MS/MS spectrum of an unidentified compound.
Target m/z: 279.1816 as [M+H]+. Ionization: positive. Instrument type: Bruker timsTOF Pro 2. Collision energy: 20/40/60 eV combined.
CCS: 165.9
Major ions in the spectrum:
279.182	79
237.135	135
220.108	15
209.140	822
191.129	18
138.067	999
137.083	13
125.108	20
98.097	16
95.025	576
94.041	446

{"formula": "C14H22N4O2", "smiles": "n1ccc(C(=O)N2CCNC(=O)C2CCC)n1C(C)C"}
